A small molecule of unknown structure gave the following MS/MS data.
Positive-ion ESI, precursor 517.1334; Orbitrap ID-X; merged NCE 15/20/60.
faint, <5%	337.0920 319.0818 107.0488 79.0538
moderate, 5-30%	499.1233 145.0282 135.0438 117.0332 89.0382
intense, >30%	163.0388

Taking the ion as [M+H]+, the neutral mass is 517.1334 - 1.0073 = 516.1261 Da.
Mass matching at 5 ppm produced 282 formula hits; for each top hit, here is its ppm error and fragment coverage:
C19H25FN6O6S2 0.0 ppm, 100%
C17H19F3N10O4S -0.4 ppm, 100%
C15H22F2N6O12 -0.5 ppm, 100%
C15H21F4N8O6P +0.7 ppm, 100%
C25H24O12 -1.3 ppm, 100%
Parsimony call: C25H24O12 (-1.3 ppm, RDBE 14) beats C15H22F2N6O12, which covers the fragments equally but needs more heteroatom kinds.
With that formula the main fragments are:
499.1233 C25H23O11+, loss of water (H2O)
163.0388 C9H7O3+, loss of C16H18O9; caffeoyl acylium
145.0282 C9H5O2+, loss of C16H20O10
135.0438 C8H7O2+, loss of C17H18O10
117.0332 C8H5O+, loss of C17H20O11
Conclusion: 1,4-Dicaffeoylquinic acid, C25H24O12, O=C(C=Cc1ccc(O)c(O)c1)OC1C(O)CC(OC(=O)C=Cc2ccc(O)c(O)c2)(C(=O)O)CC1O.
Chemical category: Organic oxygen compounds > Organooxygen compounds
